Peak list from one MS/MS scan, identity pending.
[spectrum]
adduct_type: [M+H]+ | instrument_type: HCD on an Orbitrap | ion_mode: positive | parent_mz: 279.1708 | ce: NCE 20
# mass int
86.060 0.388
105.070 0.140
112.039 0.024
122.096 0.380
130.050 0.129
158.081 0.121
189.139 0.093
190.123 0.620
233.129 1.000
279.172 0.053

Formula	C15H22N2O3
Smiles	CCOC(=O)NCCCC(=O)NCCc1ccccc1
Name	santacruzamate A
